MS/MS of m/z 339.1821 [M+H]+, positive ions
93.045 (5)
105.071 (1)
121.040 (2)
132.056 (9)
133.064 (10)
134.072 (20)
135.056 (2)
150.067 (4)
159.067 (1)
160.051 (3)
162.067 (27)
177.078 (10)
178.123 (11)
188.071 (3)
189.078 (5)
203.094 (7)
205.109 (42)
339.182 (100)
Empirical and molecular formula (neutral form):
C19H22N4O2
Major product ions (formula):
205.109 C10H13N4O+; 162.067 C8H8N3O+; 134.072 C7H8N3+
Report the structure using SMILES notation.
CCN(C(=O)c1cnc2[nH]c(C)nc2c1)C(C)c1cccc(OC)c1
Which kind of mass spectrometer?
Bruker timsTOF Pro 2
Collision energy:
20/40/60 eV combined
Collision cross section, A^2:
181.4
